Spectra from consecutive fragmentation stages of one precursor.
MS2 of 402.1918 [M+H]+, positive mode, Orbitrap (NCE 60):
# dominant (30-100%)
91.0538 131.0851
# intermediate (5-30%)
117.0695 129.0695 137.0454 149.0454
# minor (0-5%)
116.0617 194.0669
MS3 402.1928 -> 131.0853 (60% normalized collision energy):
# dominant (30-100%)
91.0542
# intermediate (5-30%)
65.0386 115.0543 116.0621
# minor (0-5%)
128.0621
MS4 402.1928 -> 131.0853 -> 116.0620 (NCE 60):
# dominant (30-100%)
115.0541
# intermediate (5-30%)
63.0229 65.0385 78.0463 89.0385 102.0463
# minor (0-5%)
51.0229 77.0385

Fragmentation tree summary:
C23H24N5O2+ -(C13H13N5O2)-> C10H11+ -(CH3)-> C9H8+
1. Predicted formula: C23H23N5O2
2. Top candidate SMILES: O=C(Cn1ncc2c(=O)[nH]cnc21)NC(CCCc1ccccc1)c1ccccc1
